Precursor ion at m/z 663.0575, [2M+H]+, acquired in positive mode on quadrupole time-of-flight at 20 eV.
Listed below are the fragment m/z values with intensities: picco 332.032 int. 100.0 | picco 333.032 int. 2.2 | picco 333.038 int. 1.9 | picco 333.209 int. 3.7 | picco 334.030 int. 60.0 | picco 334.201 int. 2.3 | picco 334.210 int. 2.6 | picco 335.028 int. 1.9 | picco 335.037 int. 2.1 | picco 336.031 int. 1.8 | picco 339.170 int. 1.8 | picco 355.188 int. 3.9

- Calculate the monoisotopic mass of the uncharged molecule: 331.0242
- What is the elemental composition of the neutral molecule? C13H18BrNO2S
- Unsaturation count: 5
